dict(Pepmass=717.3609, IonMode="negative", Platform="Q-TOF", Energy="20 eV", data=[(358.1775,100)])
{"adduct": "[2M-H]-", "formula": "C19H25N3O4", "fragments": "358.1775 C19H24N3O4-"}
